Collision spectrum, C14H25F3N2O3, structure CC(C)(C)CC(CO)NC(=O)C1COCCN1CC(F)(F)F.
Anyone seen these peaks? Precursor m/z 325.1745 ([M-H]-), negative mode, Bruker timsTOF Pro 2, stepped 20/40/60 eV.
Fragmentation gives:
**Abundant (>30%)** 94.066 [C6H8N-] / 141.047 / 191.156 [C12H19N2-] / 235.147 / 265.144 / 265.151 [C12H20F3N2O-] / 265.158 / 305.167 [C14H23F2N2O3-]
**Less abundant (5-30%)** 126.023 / 189.141 / 285.157 / 325.174 [C14H24F3N2O3-]
